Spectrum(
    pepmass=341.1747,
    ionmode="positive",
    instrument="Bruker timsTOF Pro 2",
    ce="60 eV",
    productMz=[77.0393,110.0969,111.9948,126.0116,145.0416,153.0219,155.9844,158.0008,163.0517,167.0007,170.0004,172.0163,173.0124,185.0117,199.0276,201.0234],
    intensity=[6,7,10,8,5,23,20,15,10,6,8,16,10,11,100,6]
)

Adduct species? [M+H]+
What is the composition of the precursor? C16H26ClN4O2+
Which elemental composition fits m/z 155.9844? C6H3ClNO2+
MolecularFormula: C16H25ClN4O2
Functional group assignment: carboxylic acid; tertiary amine; aniline nitrogen; pyridine; pyrrolidine; aryl chloride
Which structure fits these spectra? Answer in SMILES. CN(C)CC1CN(c2ncc(C(=O)O)cc2Cl)CC1CN(C)C
